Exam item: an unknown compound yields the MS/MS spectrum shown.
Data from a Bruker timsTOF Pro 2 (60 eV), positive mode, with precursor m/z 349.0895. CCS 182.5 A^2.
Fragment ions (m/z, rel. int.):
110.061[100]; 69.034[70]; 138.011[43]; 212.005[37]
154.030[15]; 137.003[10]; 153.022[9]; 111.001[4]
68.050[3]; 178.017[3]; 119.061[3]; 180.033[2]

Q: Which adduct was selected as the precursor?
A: [M+H]+
Q: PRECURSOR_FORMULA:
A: C16H18ClN4OS+
Q: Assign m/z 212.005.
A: C8H7ClN3S+
Q: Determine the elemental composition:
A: C16H17ClN4OS
Q: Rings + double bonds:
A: 10
Q: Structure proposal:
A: CCn1c(SCc2nc(C)oc2C)nnc1-c1cccc(Cl)c1
